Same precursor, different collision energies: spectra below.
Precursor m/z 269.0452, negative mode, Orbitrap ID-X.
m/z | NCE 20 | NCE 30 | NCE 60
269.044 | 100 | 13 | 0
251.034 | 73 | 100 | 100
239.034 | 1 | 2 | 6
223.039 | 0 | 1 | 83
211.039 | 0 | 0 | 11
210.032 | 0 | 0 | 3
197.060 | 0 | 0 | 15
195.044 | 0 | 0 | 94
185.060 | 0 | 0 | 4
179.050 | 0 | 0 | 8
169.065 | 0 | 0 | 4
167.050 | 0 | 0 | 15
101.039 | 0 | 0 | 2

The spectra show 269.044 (C15H9O5-) as the strongest signal at low energy, with 251.034 (C15H7O4-) taking its place at high energy.
Identify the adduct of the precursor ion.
[M-H]-
Main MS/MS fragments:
251.034 C15H7O4-, 223.039 C14H7O3-, 211.039 C13H7O3-, 197.060 C13H9O2-, 195.044 C13H7O2-, 167.050 C12H7O-
Proposed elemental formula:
C15H10O5
Which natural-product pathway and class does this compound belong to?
Polyketides; Polycyclic aromatic polyketides; Anthraquinones and anthrones
Compound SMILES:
O=C1c2ccccc2C(=O)c2c1cc(O)c(CO)c2O
Name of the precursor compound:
Lucidin
